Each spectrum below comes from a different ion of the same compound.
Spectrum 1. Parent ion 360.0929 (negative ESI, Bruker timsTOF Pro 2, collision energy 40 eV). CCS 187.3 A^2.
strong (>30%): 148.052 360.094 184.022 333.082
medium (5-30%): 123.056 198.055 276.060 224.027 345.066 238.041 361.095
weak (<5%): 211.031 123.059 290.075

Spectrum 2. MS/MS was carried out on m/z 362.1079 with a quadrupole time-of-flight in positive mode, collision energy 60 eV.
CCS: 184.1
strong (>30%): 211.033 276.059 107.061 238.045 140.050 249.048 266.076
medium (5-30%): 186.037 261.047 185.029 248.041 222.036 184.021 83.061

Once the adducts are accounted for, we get 361.1002 from 360.0929 as [M-H]-; 361.1006 from 362.1079 as [M+H]+.
FORMULA	C19H15N5OS
FRAGMENTS	from the [M-H]- precursor, 345.066 C18H11N5OS-, 333.082 C18H13N4OS-, 148.052 C7H6N3O-, 123.056 C6H7N2O-
SMILES	Cc1nc(O)c2c(n1)CN(c1ncnc3scc(-c4ccccc4)c13)C2
